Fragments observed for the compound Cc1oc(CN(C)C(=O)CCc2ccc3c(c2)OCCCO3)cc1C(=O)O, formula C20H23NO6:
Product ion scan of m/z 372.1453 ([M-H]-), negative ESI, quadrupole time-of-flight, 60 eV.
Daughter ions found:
      mass          I        Ion
    79.019       0.07     C5H3O-
    81.035       0.03     C5H5O-
    93.035       0.07     C6H5O-
    96.009       0.32
   107.037       0.05    C6H5NO-
   108.021       0.07    C6H4O2-
   112.040       0.06
   119.050       0.10     C8H7O-
   122.061       0.05    C7H8NO-
   124.077       1.00   C7H10NO-
   159.081       0.10   C11H11O-
   214.050       0.03
   229.075       0.12
   244.097       0.08
   256.098       0.02 C15H14NO3-
